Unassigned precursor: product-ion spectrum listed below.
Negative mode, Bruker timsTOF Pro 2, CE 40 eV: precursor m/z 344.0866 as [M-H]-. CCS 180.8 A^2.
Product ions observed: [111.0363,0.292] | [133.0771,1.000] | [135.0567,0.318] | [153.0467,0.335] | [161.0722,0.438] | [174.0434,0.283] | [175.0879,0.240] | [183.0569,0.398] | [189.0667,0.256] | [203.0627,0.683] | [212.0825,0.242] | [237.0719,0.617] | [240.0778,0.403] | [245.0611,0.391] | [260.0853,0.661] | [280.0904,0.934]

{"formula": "C14H14F3N3O4", "smiles": "CN(C(=O)c1ccc(C(=O)O)cn1)C1CCN(CC(F)(F)F)C1=O", "name": "6-{methyl[2-oxo-1-(2,2,2-trifluoroethyl)pyrrolidin-3-yl]carbamoyl}pyridine-3-carboxylic acid"}
